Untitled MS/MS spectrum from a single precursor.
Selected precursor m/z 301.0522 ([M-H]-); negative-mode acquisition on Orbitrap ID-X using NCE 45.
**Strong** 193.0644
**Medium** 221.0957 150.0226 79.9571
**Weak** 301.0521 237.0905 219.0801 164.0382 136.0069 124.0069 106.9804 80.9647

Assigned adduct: [M-H]-. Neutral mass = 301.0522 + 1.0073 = 302.0595 Da.
Accurate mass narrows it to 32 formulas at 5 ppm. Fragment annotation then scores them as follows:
C11H14F4O3S -1.7 ppm, 83%
C10H15N4O3PS -2.6 ppm, 100%
C8H15FN2O7S +3.6 ppm, 92%
C8H18N2O6S2 -3.8 ppm, 100%
Tie-break: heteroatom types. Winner C8H18N2O6S2 (-3.8 ppm, RDBE 1); runner-up C10H15N4O3PS needs more element kinds.
Given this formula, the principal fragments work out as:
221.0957 C8H17N2O3S-, loss of sulfur trioxide (O3S)
193.0644 C6H13N2O3S-, loss of C2H4O3S
164.0382 C5H10NO3S-, loss of C3H7NO3S
150.0226 C4H8NO3S-, loss of C4H9NO3S
80.9647 HO3S-, loss of C8H16N2O3S
79.9571 O3S-, loss of C8H17N2O3S; SO3 radical anion
The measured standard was PIPES (C8H18N2O6S2), SMILES C(CN1CCN(CCS(=O)(=O)O)CC1)S(=O)(=O)O.
Classification: Organoheterocyclic compounds > Diazinanes > Piperazines
